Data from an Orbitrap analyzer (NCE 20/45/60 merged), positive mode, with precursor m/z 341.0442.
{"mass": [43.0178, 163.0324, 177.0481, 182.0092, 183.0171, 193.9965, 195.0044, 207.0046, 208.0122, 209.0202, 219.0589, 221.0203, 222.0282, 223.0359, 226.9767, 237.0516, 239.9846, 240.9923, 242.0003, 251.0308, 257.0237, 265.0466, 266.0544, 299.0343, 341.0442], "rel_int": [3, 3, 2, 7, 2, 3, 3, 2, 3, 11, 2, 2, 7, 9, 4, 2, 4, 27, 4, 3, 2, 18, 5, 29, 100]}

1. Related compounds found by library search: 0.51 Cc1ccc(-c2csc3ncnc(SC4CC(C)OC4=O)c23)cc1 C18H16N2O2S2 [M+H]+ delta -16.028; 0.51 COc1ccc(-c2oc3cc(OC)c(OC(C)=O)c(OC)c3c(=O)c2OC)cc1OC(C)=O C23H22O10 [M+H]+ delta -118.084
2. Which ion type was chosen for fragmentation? [M+H]+
3. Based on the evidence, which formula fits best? C14H16N2O2S3
4. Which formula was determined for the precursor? C14H17N2O2S3+
5. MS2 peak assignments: 299.0343 C12H15N2OS3+, 240.9923 C9H9N2S3+, 223.0359 C10H11N2S2+, 222.0282 C10H10N2S2+, 209.0202 C9H9N2S2+
6. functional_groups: ketone, thioether, thiophene, pyrimidine
7. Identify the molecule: 1-({5,6-dimethyl-2-[(2-oxopropyl)sulfanyl]thieno[2,3-d]pyrimidin-4-yl}sulfanyl)acetone
8. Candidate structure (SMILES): CC(=O)CSc1nc(SCC(C)=O)c2c(C)c(C)sc2n1
